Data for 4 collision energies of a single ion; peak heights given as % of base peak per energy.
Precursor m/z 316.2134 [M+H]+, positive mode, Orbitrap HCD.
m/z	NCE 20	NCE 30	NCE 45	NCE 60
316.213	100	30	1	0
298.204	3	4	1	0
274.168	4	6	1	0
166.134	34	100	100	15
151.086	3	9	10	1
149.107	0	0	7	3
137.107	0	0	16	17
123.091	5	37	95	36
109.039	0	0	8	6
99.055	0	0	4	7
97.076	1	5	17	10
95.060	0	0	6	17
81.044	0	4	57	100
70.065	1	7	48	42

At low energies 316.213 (C17H26N5O+) dominates the spectrum; 81.044 (C4H5N2+) does so at high energies.
FRAGMENTS: 166.134 C9H16N3+; 137.107 C8H13N2+; 123.091 C7H11N2+; 97.076 C5H9N2+; 95.060 C5H7N2+; 81.044 C4H5N2+; 70.065 C4H8N+
FORMULA: C17H25N5O
SMILES: CC(C)n1ccc(CC(=O)N2CCCC(c3ccnn3C)C2)n1
